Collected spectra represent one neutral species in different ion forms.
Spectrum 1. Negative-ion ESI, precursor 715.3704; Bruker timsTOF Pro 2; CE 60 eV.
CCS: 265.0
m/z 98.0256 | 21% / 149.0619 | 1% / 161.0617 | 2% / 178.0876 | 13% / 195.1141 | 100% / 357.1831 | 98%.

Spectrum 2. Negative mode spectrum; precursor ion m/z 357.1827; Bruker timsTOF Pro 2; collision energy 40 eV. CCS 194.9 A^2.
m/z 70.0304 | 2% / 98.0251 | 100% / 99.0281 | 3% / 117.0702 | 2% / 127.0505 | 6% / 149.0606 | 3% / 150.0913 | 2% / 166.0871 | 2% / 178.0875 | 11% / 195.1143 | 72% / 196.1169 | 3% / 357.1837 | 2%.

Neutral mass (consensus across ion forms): 358.1888 from 715.3704 as [2M-H]-; 358.1900 from 357.1827 as [M-H]-
Q: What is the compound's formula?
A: C20H26N2O4
Q: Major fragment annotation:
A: from the [2M-H]- precursor, 357.1831 C20H25N2O4-; 195.1141 C10H15N2O2-; 178.0876 C10H12NO2-; 98.0256 C4H4NO2-
Q: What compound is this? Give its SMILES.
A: O=C(O)C(CNC(=O)C1CC(=O)N(C2CCCC2)C1)Cc1ccccc1
